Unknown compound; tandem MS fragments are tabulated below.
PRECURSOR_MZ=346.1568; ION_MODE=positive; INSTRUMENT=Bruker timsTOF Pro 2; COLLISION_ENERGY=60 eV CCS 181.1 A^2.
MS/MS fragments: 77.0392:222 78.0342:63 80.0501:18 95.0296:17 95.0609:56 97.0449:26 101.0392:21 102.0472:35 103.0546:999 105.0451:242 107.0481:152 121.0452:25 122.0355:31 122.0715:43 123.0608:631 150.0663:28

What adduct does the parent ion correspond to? [M+H]+. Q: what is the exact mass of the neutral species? 345.1489. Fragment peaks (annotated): 123.0608 C8H8F+; 122.0715 C6H8N3+; 105.0451 C6H5N2+; 103.0546 C8H7+; 95.0609 C5H7N2+. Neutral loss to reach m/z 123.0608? C10H13N3O3. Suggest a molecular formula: C18H20FN3O3. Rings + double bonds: 10. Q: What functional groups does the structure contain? ester; amide; benzene ring; pyrazole; aryl fluoride. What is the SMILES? C(C)OC(=O)c1[nH]nc(NC(=O)C(C)c2cccc(F)c2)c1C1CC1.
